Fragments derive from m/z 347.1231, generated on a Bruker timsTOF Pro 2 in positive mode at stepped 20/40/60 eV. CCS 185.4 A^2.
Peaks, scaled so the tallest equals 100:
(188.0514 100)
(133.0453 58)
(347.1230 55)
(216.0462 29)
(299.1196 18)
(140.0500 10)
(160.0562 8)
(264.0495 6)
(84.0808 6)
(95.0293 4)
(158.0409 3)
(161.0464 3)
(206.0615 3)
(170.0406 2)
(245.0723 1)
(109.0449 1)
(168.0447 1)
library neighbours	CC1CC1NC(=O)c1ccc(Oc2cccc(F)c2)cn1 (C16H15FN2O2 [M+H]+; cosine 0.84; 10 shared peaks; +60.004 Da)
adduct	[M+H]+
candidate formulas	C18H19FN2O2S (+2.0 ppm), C13H20ClFN6S (+4.5 ppm), C20H20ClFO2 (+6.5 ppm); 91 CHNOPSFCl formulas within 10 ppm
formula	C18H19FN2O2S
precursor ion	C18H20FN2O2S+
fragments	299.1196 C17H16FN2O2+; 216.0462 C12H7FNO2+; 188.0514 C11H7FNO+; 160.0562 C10H7FN+; 140.0500 C10H6N+
neutral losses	CH4S (methanethiol) to 299.1196
smiles	CSC1CCN(C(=O)c2ccc(Oc3cccc(F)c3)cn2)CC1
